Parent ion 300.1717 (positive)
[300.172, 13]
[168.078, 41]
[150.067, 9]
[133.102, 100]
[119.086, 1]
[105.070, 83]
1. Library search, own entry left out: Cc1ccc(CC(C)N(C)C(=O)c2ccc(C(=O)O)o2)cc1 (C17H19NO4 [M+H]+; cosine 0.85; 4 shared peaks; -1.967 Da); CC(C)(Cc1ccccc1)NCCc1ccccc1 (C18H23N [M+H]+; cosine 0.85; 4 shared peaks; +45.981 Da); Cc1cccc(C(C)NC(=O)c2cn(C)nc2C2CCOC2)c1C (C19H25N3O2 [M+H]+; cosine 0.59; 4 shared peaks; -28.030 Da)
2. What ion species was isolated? [M+H]+
3. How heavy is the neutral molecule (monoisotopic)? 299.1634
4. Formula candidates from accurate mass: C8H23FN7O2P (+3.1 ppm), C17H21N3O2 (+3.5 ppm), C11H23F2N3O4 (-4.1 ppm), C10H18FN9O (+8.7 ppm), C22H21N (-9.9 ppm); 22 CHNOPSFCl formulas within 10 ppm
5. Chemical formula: C17H21N3O2
6. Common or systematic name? 2-methoxy-N-methyl-N-[1-(4-methylphenyl)propan-2-yl]pyrimidine-4-carboxamide
7. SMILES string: COc1nccc(C(=O)N(C)C(C)Cc2ccc(C)cc2)n1
8. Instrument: Bruker timsTOF Pro 2
9. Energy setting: 20 eV
10. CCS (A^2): 164.1
